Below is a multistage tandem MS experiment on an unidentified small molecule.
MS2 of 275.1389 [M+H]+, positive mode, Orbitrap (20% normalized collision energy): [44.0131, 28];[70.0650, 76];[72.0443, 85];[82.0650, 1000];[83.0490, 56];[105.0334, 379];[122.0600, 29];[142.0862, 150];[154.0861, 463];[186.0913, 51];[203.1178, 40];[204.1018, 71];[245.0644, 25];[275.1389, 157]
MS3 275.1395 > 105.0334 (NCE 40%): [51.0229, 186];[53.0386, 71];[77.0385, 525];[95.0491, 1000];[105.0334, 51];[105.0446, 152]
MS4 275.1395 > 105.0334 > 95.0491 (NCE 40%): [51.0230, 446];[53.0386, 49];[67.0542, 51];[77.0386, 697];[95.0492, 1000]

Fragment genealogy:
C15H19N2O3+ -(C8H14N2O2)-> C7H5O+
1. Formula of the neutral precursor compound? C15H18N2O3
2. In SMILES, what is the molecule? CC1OC2(CCN(C(=O)c3ccccc3)CC2)NC1=O
